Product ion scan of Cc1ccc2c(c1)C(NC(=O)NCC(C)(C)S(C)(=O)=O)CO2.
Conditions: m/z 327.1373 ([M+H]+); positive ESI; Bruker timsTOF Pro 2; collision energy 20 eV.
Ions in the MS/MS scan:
327.1370; 0.02 "C15H23N2O4S+"
197.0763; 0.04
195.0799; 0.43 "C6H15N2O3S+"
178.0533; 0.05 "C6H12NO3S+"
154.0718; 0.07
152.0746; 1.00 "C5H14NO2S+"
133.0652; 0.28 "C9H9O+"
72.0807; 0.07 "C4H10N+"
